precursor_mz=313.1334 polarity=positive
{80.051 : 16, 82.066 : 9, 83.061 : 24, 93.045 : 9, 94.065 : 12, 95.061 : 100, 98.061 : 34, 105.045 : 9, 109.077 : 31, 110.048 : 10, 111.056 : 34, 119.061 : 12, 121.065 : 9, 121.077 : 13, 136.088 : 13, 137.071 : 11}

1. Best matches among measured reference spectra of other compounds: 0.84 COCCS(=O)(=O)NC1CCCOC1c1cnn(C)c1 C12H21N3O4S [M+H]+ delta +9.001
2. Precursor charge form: [M+H]+
3. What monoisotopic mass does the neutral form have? 312.1256
4. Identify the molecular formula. C13H20N4O3S
5. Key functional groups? nitrile, sulfonamide, pyrazole
6. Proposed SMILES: Cn1cc(C2OCCCC2NS(=O)(=O)CCCC#N)cn1
7. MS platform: Bruker timsTOF Pro 2
8. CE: 60 eV
9. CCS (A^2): 164.6
